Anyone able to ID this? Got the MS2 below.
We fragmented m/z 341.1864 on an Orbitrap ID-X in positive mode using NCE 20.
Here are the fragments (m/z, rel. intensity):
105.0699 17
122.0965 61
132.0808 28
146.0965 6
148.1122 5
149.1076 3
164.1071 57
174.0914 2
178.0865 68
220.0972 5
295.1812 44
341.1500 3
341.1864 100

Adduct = [M+H]+
Precursor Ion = C20H25N2O3+
Formula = C20H24N2O3
Groups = carboxylic acid, amide, secondary amine, benzene ring
Smiles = Cc1ccc(C)c(NC(=O)CC(NCCc2ccccc2)C(=O)O)c1
